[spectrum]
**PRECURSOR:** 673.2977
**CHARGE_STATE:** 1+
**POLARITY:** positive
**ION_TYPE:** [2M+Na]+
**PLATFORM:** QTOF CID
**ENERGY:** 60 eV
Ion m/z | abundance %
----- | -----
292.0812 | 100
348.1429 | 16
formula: C17H19N5O2
precursor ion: C34H38N10NaO4+
fragments: 348.1429 C17H19N5NaO2+; 292.0812 C13H11N5NaO2+
name: N-(1-tert-butyl-1H-1,3-benzodiazol-2-yl)-6-methoxypyrimidine-4-carboxamide
smiles: COc1cc(C(=O)Nc2nc3ccccc3n2C(C)(C)C)ncn1
